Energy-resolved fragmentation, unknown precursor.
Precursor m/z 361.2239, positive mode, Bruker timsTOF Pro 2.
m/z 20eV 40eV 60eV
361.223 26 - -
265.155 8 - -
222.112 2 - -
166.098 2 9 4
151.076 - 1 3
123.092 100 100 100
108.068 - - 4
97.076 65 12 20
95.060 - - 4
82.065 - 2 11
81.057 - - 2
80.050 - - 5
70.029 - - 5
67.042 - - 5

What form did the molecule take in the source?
[M+H]+
Propose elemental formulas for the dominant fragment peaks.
123.092 C7H11N2+, 97.076 C5H9N2+
State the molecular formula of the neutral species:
C19H28N4O3
Connectivity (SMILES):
c1(C)c(C(C)NC(=O)NCCCc2ccc(OC)c(OC)c2)cnn1C
